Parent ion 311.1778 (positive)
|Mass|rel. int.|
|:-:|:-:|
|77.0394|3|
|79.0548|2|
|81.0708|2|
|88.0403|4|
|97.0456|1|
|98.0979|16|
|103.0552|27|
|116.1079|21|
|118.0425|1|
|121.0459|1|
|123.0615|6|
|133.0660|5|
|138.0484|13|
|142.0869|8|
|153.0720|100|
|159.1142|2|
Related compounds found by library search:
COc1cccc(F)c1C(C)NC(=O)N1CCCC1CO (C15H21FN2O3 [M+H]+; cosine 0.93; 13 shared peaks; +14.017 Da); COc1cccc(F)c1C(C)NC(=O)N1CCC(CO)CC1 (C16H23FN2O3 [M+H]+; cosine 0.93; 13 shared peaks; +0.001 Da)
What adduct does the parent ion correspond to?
[M+H]+
Candidate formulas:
C16H23FN2O3 (+4.0 ppm), C9H26N8S2 (-5.4 ppm), C12H22N8S (+5.5 ppm), C15H31ClO2S (-9.0 ppm), C13H25ClF2N4 (-9.9 ppm); 28 CHNOPSFCl formulas within 10 ppm
Formula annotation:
C16H23FN2O3
Compound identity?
N-[1-(2-fluoro-6-methoxyphenyl)ethyl]-3-(hydroxymethyl)piperidine-1-carboxamide
Deduced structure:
N(C(=O)N1CCCC(CO)C1)C(C)c1c(F)cccc1OC
Instrument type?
Bruker timsTOF Pro 2
CE:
40 eV
Collision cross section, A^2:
169.4
